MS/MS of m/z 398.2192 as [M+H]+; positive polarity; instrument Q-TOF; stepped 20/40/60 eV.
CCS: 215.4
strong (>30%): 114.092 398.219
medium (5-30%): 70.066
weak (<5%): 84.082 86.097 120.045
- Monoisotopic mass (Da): 397.2114
- What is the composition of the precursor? C21H28N5O3+
- Determine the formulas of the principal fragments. 114.092 C6H12NO+; 84.082 C5H10N+; 70.066 C4H8N+
- Annotation, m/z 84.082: C5H10N+
- If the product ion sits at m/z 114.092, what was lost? C15H16N4O2
- Predicted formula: C21H27N5O3
- Compute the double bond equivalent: 11
- Notes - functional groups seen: amide, tertiary amine, benzene ring, morpholine, pyrazole
- Putative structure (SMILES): C1(C(=O)Nc2ccc(C(=O)Nc3cnn(CCN4CCOCC4)c3)cc2)CC1C
